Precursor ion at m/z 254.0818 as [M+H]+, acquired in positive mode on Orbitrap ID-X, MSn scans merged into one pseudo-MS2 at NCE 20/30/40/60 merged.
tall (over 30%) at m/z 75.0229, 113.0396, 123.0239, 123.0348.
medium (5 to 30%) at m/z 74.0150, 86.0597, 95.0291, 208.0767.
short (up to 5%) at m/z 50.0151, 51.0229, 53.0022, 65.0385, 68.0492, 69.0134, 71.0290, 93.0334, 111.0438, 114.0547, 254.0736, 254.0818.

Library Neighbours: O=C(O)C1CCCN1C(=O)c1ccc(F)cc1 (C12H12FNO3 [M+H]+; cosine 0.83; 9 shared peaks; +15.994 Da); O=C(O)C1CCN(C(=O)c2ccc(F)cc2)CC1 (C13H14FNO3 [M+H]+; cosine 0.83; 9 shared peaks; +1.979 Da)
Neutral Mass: 253.0750
Candidate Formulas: C10H14F3NOS (-1.2 ppm), C12H12FNO4 (-2.0 ppm), C13H13F2NS (+3.3 ppm); 10 CHNOPSFCl formulas within 5 ppm
Formula: C12H12FNO4
Smiles: O=C(O)C1CC(O)CN1C(=O)c1ccc(F)cc1
